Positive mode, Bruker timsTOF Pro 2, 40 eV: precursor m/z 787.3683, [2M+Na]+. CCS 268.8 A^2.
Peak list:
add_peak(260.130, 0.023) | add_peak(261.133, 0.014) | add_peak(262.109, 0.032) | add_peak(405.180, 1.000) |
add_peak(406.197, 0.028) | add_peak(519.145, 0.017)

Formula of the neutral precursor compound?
C22H26N2O4
Groups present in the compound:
amide, phenol, methoxy, benzene ring
Putative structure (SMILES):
CCN(CC(=O)Nc1ccccc1OC)C(=O)C1CCCc2c(O)cccc21
